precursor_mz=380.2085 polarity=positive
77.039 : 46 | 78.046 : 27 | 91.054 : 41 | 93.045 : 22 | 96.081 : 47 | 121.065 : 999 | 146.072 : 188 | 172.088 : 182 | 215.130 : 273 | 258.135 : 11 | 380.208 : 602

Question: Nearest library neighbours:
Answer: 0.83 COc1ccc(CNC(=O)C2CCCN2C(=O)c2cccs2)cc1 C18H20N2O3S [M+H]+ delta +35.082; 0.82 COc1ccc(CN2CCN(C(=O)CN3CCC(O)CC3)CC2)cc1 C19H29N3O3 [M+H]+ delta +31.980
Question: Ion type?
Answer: [M+H]+
Question: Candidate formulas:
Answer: C21H25N5O2 (+1.1 ppm), C16H28F3N5S (-1.4 ppm), C20H30ClN3O2 (-3.8 ppm); 43 CHNOPSFCl formulas within 10 ppm
Question: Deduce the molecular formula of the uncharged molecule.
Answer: C21H25N5O2
Question: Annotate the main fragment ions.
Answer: 215.130 C12H15N4+; 172.088 C10H10N3+; 146.072 C8H8N3+; 121.065 C8H9O+; 96.081 C6H10N+
Question: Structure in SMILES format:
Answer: COc1ccc(CNC(=O)CN2CCCC(c3nnc4ccccn34)C2)cc1
Question: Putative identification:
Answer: N-[(4-methoxyphenyl)methyl]-2-(3-{[1,2,4]triazolo[4,3-a]pyridin-3-yl}piperidin-1-yl)acetamide
Question: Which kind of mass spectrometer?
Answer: Bruker timsTOF Pro 2
Question: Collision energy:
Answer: 20/40/60 eV combined
Question: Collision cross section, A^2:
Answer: 198.6
